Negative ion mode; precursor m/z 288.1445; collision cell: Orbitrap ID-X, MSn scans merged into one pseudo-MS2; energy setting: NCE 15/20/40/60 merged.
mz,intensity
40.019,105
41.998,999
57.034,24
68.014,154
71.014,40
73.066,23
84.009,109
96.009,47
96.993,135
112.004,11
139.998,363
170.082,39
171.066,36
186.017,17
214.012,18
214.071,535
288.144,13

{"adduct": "[M-H]-", "formula": "C13H23NO6", "diagnostic_ions": "41.998 = cyanate", "class": "Organic acids and derivatives / Carboxylic acids and derivatives", "groups": "carboxylic acid; ester; carbamate", "smiles": "O=C(O)CC(NC(=O)OC(C)(C)C)C(=O)OC(C)(C)C", "name": "Boc-d-asp-otbu"}
